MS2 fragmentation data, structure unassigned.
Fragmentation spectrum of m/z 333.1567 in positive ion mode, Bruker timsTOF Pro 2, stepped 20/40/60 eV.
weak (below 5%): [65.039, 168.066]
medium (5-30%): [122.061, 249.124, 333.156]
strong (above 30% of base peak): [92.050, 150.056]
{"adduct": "[M+H]+", "neutral_mass": "332.1485", "precursor_ion": "C16H21N4O4+", "formula": "C16H20N4O4", "smiles": "COc1cc(C)cnc1C(=O)N1CC(OC)CC1c1nc(C)no1"}
